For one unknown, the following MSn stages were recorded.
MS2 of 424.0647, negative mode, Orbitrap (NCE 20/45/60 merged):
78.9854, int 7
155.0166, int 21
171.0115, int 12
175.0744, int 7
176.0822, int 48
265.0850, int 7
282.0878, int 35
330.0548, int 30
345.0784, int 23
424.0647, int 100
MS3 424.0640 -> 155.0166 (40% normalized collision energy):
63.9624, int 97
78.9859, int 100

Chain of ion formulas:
C17H18N3O6S2- -(C10H11N3O4S)-> C7H7O2S-
Note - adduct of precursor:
[M-H]-
Identify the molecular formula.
C17H19N3O6S2
Proposed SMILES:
COc1ccc(S(C)(=O)=O)cc1S(=O)(=O)Nc1ccc2c(c1)CN(C)C(=O)N2
